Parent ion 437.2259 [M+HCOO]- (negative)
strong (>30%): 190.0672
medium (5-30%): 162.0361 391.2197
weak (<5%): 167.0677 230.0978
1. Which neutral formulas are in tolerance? C22H30F2N2O2 (+0.4 ppm), C25H32N2S (-2.4 ppm), C18H26F2N8 (+7.3 ppm), C27H30F2 (-9.8 ppm); 50 CHNOPSFCl formulas within 10 ppm
2. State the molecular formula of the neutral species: C22H30F2N2O2
3. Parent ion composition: C23H31F2N2O4-
4. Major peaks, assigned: 391.2197 C22H29F2N2O2-; 190.0672 C11H9FNO-; 162.0361 C9H5FNO-
5. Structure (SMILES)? CC(C)C(C)NC(=O)C1CCN(C(=O)C2(c3ccc(F)cc3F)CCC2)CC1
6. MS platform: Bruker timsTOF Pro 2
7. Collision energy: 40 eV
8. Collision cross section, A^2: 206.4
